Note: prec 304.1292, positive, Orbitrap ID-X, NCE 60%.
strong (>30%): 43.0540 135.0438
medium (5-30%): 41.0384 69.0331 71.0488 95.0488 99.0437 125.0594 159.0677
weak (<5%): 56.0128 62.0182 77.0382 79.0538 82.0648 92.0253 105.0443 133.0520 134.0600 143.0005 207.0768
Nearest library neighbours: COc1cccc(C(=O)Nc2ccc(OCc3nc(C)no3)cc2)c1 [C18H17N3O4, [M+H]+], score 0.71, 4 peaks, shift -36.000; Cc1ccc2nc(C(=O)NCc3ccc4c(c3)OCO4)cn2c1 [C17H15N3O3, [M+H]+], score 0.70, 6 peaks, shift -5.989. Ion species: [M+H]+. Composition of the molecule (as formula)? C15H17N3O4. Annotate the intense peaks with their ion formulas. 99.0437 C5H7O2+, 95.0488 C6H7O+, 71.0488 C4H7O+, 69.0331 C4H5O+, 43.0540 C3H7+, 41.0384 C3H5+. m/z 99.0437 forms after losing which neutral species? C10H11N3O2. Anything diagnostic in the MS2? 77.0382 = phenyl. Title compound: N-{[5-(4-METHOXYPHENYL)-1,2,4-OXADIAZOL-3-YL]METHYL}OXOLANE-3-CARBOXAMIDE. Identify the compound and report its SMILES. C1COCC1C(=O)NCc1noc(-c2ccc(OC)cc2)n1.
